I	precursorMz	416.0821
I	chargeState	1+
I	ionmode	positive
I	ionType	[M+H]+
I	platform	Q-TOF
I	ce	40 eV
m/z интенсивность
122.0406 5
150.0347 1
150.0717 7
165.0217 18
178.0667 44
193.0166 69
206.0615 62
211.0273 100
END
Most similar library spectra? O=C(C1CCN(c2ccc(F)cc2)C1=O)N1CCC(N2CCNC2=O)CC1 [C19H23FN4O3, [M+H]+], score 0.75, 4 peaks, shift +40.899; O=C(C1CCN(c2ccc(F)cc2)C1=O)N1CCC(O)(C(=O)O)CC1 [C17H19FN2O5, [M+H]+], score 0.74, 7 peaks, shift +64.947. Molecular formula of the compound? C20H15ClFN3O4. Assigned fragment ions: 211.0273 C9H8ClN2O2+, 206.0615 C11H9FNO2+, 193.0166 C9H6ClN2O+. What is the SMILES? O=C(OCc1cc(=O)n2cc(Cl)ccc2n1)C1CCN(c2ccc(F)cc2)C1=O.
